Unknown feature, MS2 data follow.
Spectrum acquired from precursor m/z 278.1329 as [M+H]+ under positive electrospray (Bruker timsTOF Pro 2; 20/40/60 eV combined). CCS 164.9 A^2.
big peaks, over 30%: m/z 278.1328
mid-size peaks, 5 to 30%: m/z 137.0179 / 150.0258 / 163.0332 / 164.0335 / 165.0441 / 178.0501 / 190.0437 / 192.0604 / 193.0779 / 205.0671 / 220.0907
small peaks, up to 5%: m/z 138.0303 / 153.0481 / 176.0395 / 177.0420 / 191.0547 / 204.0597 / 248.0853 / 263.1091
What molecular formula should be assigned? C14H19N3OS. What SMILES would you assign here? C1(C)CN(c2ncnc3sc(CC)cc23)CC(C)O1.
